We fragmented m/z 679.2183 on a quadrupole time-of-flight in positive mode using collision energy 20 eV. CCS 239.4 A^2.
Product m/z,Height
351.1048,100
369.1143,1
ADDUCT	[2M+Na]+
NEUTRAL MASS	328.1147
FORMULA	C14H15F3N4O2
